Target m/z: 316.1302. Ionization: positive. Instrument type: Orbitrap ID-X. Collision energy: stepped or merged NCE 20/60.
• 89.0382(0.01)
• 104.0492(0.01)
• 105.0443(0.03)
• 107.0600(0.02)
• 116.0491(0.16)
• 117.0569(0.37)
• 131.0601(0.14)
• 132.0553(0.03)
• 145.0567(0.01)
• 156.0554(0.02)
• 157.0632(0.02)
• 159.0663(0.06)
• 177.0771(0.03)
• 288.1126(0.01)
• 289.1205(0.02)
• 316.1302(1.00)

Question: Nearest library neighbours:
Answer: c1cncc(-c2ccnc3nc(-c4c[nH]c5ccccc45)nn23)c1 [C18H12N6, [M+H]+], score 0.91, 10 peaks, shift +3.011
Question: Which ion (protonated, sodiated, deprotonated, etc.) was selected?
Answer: [M+H]+
Question: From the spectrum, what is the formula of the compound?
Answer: C17H13N7
Question: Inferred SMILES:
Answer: Cn1nccc1-c1ccnc2nc(-c3c[nH]c4ccccc34)nn12
